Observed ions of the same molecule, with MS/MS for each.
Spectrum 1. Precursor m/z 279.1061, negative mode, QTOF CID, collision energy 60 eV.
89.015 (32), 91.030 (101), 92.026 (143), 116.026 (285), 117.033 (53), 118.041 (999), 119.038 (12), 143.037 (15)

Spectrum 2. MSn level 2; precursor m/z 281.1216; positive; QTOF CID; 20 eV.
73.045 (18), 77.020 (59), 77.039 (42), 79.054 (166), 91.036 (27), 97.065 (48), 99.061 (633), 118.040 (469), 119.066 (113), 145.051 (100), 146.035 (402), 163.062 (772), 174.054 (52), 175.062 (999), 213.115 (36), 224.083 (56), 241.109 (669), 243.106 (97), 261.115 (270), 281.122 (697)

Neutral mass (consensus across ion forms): 280.1134 from 279.1061 as [M-H]-; 280.1143 from 281.1216 as [M+H]+
{"formula": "C13H14F2N4O", "fragments": "from the [M+H]+ precursor, 241.109 C13H13N4O+, 175.062 C8H7N4O+, 163.062 C7H7N4O+, 118.040 C6H4N3+, 99.061 C6H8F+", "smiles": "CC1(C)C(CNC(=O)c2ncnc3[nH]ccc23)C1(F)F"}
